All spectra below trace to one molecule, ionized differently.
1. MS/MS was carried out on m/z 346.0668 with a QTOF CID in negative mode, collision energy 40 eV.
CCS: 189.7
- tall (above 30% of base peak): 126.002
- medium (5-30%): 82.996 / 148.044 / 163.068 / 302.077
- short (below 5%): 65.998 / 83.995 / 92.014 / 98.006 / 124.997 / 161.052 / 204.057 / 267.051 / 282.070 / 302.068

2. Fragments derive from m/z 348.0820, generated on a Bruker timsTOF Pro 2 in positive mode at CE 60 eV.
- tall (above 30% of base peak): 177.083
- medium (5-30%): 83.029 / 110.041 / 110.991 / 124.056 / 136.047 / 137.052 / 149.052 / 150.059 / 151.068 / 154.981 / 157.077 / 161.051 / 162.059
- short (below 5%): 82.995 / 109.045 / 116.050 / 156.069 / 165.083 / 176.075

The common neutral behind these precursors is 347.0741 from 346.0668 as [M-H]-; 347.0747 from 348.0820 as [M+H]+.
Neutral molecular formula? C16H14FN3O3S
Major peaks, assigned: from the [M+H]+ precursor, 177.083 C10H10FN2+; 154.981 C6H3O3S+; 151.068 C8H8FN2+; 149.052 C8H6FN2+; 137.052 C7H6FN2+
Please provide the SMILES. Cn1c(CCNC(=O)c2ccc(C(=O)O)s2)nc2c(F)cccc21
